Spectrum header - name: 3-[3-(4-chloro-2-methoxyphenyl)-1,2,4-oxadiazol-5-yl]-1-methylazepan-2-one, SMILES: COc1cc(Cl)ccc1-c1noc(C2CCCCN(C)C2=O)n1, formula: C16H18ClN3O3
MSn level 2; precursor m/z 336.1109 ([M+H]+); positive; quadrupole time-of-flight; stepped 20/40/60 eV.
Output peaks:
w, 0-5%: 336.1120 [C16H19ClN3O3+], 98.0972 [C6H12N+], 136.0767 | m, 5-30%: 84.0814 [C5H10N+], 126.0923 [C7H12NO+] | s, 30-100%: 154.0877
